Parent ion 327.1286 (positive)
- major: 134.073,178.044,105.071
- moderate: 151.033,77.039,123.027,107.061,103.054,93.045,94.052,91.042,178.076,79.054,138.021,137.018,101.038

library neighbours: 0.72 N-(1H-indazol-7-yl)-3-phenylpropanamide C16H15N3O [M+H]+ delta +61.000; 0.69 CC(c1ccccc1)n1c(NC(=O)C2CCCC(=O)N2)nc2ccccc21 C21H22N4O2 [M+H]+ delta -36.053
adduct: [M+H]+
candidate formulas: C15H25Cl2FO2 (-0.7 ppm), C17H18N4OS (+3.7 ppm), C12H18F4N4S (+7.6 ppm), C14H24F2O2S2 (+8.4 ppm); 53 CHNOPSFCl formulas within 10 ppm
formula: C17H18N4OS
precursor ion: C17H19N4OS+
fragments: 178.044 C8H8N3S+; 151.033 C7H7N2S+; 134.073 C7H8N3+; 105.071 C8H9+; 77.039 C6H5+
smiles: Cc1cccc(CNC(=O)CSc2nnc(C)c(C)c2C#N)c1
instrument: Bruker timsTOF Pro 2
collision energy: 60 eV
ccs: 178.8
